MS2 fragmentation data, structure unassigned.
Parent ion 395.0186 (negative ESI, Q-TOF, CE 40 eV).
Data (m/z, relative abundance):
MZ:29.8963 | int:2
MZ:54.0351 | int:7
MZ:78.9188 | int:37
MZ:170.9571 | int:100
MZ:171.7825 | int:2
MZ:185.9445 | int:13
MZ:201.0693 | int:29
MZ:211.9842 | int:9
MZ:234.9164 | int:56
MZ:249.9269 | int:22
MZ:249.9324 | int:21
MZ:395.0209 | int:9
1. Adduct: [M-H]-
2. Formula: C15H17BrN4O2S
3. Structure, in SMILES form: Nc1ncc(Br)cc1S(=O)(=O)N1CCC(Cc2ccncc2)C1
